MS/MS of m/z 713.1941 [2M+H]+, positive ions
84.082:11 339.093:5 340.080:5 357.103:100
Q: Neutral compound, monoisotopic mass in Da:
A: 356.0943
Q: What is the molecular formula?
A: C17H16N4O3S
Q: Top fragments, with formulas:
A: 84.082 C5H10N+
Q: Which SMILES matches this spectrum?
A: NC1(c2noc(-c3csc(-c4ccc5c(c4)OCO5)n3)n2)CCCC1
Q: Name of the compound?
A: 1-{5-[2-(1,3-dioxaindan-5-yl)-1,3-thiazol-4-yl]-1,2,4-oxadiazol-3-yl}cyclopentan-1-amine
Q: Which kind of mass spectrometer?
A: Bruker timsTOF Pro 2
Q: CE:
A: 20 eV
Q: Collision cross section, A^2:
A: 262.5
